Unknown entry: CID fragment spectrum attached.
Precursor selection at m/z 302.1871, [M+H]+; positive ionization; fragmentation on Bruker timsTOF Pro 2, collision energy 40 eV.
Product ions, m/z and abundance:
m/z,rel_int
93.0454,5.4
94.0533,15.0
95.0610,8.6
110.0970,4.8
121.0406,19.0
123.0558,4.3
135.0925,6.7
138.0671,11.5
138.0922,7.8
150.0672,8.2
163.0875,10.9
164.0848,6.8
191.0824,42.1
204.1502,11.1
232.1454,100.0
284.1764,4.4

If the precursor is [M+H]+, then M = 302.1871 - 1.0073 = 301.1798 Da.
Filtering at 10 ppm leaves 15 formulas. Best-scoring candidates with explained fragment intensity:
C17H23N3O2 +2.6 ppm, 100%
C12H24ClN7 +5.5 ppm, 91%
C10H20FN9O +7.8 ppm, 97%
Rather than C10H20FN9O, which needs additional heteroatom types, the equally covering C17H23N3O2 is selected (+2.6 ppm, RDBE 8).
MS2 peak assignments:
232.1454 C13H18N3O+, loss of C4H6O
204.1502 C12H18N3+, loss of C5H6O2
191.0824 C10H11N2O2+, loss of C7H13N
163.0875 C9H11N2O+, loss of C8H13NO
121.0406 C6H5N2O+, loss of C11H19NO
95.0610 C5H7N2+, loss of C12H17NO2
94.0533 C5H6N2+, loss of C12H18NO2
Structural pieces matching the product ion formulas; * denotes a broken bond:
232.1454 *Nc1cc(C(=O)N2CCCC2C2CC2)ccn1
191.0824 *C(=O)c1ccnc(NC(=O)C(C)C)c1
163.0875 *c1ccnc(NC(=O)C(C)C)c1
95.0610 *Nc1cc(*)ccn1
The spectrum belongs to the C17H23N3O2 compound CC(C)C(=O)Nc1cc(C(=O)N2CCCC2C2CC2)ccn1.
